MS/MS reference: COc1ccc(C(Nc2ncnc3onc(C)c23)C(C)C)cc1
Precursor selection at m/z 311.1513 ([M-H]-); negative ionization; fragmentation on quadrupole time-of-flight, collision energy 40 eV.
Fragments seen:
(253.074 100) C13H9N4O2-
(252.066 74) C13H8N4O2-
(267.090 49) C14H11N4O2-
(148.039 32)
(226.063 27)
(161.047 18) C7H5N4O-
(238.049 17)
(118.030 7)
(224.071 5)
(119.012 4)
(147.031 3) C6H3N4O-
(237.041 3)
(210.067 2)
